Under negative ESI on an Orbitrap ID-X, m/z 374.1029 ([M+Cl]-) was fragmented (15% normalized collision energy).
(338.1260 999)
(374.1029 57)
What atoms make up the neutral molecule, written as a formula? C17H17N5O3
Annotate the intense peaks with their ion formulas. 338.1260 C17H16N5O3-
Which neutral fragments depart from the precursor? ClH (hydrogen chloride) to 338.1260
Connectivity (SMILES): CCOc1nccn2c(CNC(=O)c3ccc(C(C)=O)cc3)nnc12
